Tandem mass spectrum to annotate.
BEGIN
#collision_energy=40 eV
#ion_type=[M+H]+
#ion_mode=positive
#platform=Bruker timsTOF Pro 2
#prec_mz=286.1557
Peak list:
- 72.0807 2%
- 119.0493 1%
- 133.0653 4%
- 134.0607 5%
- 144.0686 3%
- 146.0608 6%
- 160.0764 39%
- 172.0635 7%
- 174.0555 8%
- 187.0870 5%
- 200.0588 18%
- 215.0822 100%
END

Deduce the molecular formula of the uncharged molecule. C16H19N3O2
Structure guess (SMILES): COc1cccc(-c2nc(C(=O)N3CC(C)C3)c(C)[nH]2)c1
